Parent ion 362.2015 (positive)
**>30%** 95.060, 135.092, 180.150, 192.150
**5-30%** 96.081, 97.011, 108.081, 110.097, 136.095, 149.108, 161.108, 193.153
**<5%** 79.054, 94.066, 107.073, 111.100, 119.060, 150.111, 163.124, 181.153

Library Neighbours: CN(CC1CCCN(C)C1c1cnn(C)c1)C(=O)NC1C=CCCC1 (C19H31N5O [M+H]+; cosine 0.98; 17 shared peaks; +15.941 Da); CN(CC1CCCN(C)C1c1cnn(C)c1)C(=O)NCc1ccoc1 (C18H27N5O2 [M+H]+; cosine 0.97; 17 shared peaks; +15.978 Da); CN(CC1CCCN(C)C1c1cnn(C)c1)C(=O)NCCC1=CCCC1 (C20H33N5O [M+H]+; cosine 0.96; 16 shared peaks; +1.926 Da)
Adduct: [M+H]+
Neutral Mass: 361.1936
Candidate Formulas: C19H33Cl2NO (+0.8 ppm), C18H27N5OS (+1.6 ppm), C12H29F2N5O3S (-4.7 ppm), C11H28FN5O7 (-8.5 ppm); 38 CHNOPSFCl formulas within 10 ppm
Formula: C18H27N5OS
Rdbe: 8
Name: 1-methyl-1-{[(2R,3S)-1-methyl-2-(1-methyl-1H-pyrazol-4-yl)piperidin-3-yl]methyl}-3-[(thiophen-3-yl)methyl]urea
Smiles: Cn1cc(C2C(CN(C)C(=O)NCc3ccsc3)CCCN2C)cn1
Instrument: Bruker timsTOF Pro 2
Collision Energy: 40 eV
Ccs: 184.1
